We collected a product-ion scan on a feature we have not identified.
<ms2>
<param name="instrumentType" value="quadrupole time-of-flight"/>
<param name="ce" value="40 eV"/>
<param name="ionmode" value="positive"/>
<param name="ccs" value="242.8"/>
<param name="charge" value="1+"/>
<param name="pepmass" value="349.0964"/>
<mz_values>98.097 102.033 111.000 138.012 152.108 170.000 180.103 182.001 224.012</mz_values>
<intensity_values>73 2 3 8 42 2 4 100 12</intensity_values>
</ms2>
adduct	[M+H-NH3]+
fragments	224.012 C10H7ClNO3+; 182.001 C8H5ClNO2+; 180.103 C10H14NO2+; 152.108 C9H14NO+; 138.012 C7H5ClN+; 98.097 C6H12N+
formula	C17H20ClN3O4
rdbe	9
smiles	CN(C(=O)CCn1c(=O)oc2cc(Cl)ccc21)C1(C(N)=O)CCCC1
